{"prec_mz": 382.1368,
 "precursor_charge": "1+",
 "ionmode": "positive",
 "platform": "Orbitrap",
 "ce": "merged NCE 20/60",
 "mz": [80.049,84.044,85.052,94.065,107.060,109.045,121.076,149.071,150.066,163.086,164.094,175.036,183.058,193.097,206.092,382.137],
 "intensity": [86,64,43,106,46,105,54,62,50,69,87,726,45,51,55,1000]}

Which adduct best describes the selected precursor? [M+H]+. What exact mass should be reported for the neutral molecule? 381.1300. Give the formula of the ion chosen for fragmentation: C18H19F3N3O3+. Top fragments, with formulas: 206.092 C10H12N3O2+; 175.036 C8H6F3O+; 164.094 C9H12N2O+; 163.086 C9H11N2O+; 149.071 C8H9N2O+; 94.065 C6H8N+; 84.044 C4H6NO+; 80.049 C5H6N+. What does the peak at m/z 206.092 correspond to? C10H12N3O2+. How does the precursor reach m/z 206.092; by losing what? C8H7F3O. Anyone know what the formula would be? C18H18F3N3O3. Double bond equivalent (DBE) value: 10. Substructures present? amide; aniline nitrogen; benzene ring; pyridine; morpholine; trifluoromethyl. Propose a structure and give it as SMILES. O=C(NCc1ccc(OC(F)(F)F)cc1)c1cncc(N2CCOCC2)c1.
